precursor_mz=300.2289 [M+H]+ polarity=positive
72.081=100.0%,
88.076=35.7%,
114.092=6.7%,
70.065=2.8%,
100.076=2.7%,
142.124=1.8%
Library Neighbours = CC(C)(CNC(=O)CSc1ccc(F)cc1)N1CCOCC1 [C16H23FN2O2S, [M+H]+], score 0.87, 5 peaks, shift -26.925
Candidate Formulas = C15H29N3O3 (+2.4 ppm), C13H26FN7 (-5.8 ppm), C15H29F4N (-6.6 ppm), C10H27F2N7O (-9.7 ppm); 5 CHNOPSFCl formulas within 10 ppm
Formula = C15H29N3O3
Precursor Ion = C15H30N3O3+
Smiles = CC(=O)NC(C(=O)NCC(C)(C)N1CCOCC1)C(C)C
Instrument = Bruker timsTOF Pro 2
Collision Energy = 60 eV
Ccs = 166.0
